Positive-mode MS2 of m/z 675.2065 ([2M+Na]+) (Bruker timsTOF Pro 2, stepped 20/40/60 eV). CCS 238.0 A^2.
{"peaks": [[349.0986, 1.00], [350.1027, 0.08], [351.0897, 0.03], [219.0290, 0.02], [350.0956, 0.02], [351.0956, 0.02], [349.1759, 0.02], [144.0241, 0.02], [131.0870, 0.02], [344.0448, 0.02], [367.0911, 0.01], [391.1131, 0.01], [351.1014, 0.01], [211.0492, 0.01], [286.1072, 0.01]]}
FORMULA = C18H18N2O2S
SMILES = CC1CC(NS(=O)(=O)Cc2cccc(C#N)c2)c2ccccc21
NAME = 1-(3-cyanophenyl)-N-(3-methyl-2,3-dihydro-1H-inden-1-yl)methanesulfonamide
